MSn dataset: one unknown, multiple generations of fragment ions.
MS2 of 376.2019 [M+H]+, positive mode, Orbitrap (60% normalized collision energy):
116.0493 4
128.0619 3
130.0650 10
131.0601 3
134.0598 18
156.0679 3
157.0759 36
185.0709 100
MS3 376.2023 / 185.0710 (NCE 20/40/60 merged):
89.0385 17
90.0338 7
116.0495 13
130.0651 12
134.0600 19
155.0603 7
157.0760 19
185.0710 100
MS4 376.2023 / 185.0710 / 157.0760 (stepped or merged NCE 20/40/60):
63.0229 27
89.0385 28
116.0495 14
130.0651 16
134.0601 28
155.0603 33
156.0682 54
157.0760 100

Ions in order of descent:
C23H26N3O2+, minus C12H17NO gives C11H9N2O+, minus CO gives C10H9N2+
formula	C23H25N3O2
smiles	Cc1ccn(-c2ccc(C(=O)N3CCC(COc4ccccc4)CC3)cc2)n1
